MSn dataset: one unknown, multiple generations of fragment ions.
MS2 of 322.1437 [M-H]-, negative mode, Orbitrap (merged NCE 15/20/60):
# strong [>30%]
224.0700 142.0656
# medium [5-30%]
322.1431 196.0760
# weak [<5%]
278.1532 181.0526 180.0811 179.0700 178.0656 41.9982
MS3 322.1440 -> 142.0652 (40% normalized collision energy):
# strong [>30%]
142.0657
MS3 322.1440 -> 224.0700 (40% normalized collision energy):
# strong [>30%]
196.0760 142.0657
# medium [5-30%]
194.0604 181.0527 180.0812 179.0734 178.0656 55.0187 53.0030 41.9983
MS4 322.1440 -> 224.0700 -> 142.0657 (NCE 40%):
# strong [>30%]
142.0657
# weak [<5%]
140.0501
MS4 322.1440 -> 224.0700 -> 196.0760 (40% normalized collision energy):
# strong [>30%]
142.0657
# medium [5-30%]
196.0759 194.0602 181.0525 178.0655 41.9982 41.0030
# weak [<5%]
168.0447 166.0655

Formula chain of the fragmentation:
C20H20NO3- -(C10H12O3)-> C10H8N-
C20H20NO3- -(C6H10O)-> C14H10NO2- -(C4H2O2)-> C10H8N-
C20H20NO3- -(C6H10O)-> C14H10NO2- -(CO)-> C13H10NO-
Assigned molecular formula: C20H21NO3. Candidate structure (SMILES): O=C1CC(C(=O)Nc2cccc3ccccc23)C2(CCCCC2)O1.
